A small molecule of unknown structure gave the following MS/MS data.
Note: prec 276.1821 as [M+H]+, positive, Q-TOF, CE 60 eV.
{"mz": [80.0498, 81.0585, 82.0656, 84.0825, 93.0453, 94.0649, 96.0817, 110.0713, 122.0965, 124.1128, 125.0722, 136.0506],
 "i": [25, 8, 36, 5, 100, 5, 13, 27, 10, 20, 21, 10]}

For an [M+H]+ ion, the uncharged species has mass 276.1821 - 1.0073 = 275.1748 Da.
Entry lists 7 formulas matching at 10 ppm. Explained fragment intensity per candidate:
C14H21N5O +0.8 ppm, 98%
C11H22FN5O2 -3.4 ppm, 59%
C12H26N3O2P -5.2 ppm, 59%
Most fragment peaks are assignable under C14H21N5O, so it is kept (+0.8 ppm, RDBE 7).
Fragment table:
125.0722 C6H9N2O+, loss of C8H13N3
124.1128 C8H14N+, loss of C6H8N4O
110.0713 C5H8N3+, loss of C9H14N2O
96.0817 C6H10N+, loss of C8H12N4O
93.0453 C5H5N2+, loss of C9H17N3O
82.0656 C5H8N+, loss of C9H14N4O
80.0498 C5H6N+, loss of C9H16N4O
Substructure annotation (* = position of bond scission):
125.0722 *C(=O)NC1CCN(*)CC1
124.1128 *C1CCN(CC=C)CC1
110.0713 *Nc1ccnc(C)n1
93.0453 *c1ccnc(C)n1
Formula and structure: C14H21N5O; C=CCN1CCC(NC(=O)Nc2ccnc(C)n2)CC1
